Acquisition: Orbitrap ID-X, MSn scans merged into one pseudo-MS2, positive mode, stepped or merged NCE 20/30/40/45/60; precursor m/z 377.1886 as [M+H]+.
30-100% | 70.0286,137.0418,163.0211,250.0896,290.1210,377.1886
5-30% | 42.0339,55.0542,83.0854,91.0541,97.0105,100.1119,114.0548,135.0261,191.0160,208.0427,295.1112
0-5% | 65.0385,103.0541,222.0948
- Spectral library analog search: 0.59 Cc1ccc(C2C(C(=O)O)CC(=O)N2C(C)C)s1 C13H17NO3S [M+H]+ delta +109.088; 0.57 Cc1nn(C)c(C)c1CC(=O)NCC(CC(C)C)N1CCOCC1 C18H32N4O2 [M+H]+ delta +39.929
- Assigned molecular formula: C20H28N2O3S
- Deduce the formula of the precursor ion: C20H29N2O3S+
- Exam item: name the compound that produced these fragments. N-CYCLOHEXYL-2-(MORPHOLINE-4-CARBONYL)-4,5,6,7-TETRAHYDRO-1-BENZOTHIOPHENE-5-CARBOXAMIDE
- SMILES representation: O=C(NC1CCCCC1)C1CCc2sc(C(=O)N3CCOCC3)cc2C1
